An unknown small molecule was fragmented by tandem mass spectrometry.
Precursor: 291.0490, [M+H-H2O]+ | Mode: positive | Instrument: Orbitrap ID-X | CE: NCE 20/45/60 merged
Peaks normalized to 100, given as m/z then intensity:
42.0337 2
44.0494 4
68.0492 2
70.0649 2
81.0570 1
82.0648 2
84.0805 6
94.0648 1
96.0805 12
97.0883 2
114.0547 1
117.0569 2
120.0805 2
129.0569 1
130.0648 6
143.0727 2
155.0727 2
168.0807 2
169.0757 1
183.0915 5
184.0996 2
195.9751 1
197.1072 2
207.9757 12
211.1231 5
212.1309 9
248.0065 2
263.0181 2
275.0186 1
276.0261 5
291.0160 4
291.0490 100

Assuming [M+H-H2O]+, what neutral mass results? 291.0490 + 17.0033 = 308.0523 Da.
Allowing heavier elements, C14H17BrN2O fits at -0.4 ppm (RDBE 7).
Explained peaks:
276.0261 C13H13BrN2+, loss of a methyl radical (CH3)
212.1309 C14H16N2+, loss of a bromine radical (Br)
211.1231 C14H15N2+, loss of hydrogen bromide (BrH)
207.9757 C9H7BrN+, loss of C5H9N
183.0915 C12H11N2+, loss of C2H5Br
130.0648 C9H8N+, loss of C5H8BrN; indolylmethyl (quinolinium)
96.0805 C6H10N+, loss of C8H6BrN
84.0805 C5H10N+, loss of C9H6BrN
44.0494 C2H6N+, loss of C12H10BrN
Each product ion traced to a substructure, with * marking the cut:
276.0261 *C(c1c[nH]c2ccc(Br)cc12)C1CCCN1*
212.1309 *c1ccc2[nH]cc(C(*)C3CCCN3C)c2c1
211.1231 *c1ccc2[nH]cc(C(*)C3CCCN3C)c2c1
207.9757 *C(*)c1c[nH]c2ccc(Br)cc12
The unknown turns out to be (S)-(5-bromo-1H-indol-3-yl)((R)-1-methylpyrrolidin-2-yl)methanol; its formula is C14H17BrN2O and its SMILES is CN1CCCC1C(O)c1c[nH]c2ccc(Br)cc12.
